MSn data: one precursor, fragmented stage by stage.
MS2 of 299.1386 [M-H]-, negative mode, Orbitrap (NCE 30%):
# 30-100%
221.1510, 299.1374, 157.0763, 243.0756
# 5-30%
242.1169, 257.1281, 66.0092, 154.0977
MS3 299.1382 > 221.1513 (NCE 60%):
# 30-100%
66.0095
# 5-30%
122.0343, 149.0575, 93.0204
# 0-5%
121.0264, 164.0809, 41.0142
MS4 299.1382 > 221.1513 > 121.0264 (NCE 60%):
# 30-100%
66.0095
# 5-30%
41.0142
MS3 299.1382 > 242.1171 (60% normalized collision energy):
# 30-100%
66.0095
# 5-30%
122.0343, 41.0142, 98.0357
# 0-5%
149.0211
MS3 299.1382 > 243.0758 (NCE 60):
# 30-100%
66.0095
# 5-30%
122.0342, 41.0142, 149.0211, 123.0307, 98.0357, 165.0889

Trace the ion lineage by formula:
C12H20ClN6O- -(C2H3ClO)-> C10H17N6-
C12H20ClN6O- -(C2H3NO)-> C10H17ClN5-
C12H20ClN6O- -(C4H8)-> C8H12ClN6O-
1. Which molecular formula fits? C12H21ClN6O
2. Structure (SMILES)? CCCCN(NC(C)=O)c1nc(Cl)nc(NC(C)C)n1
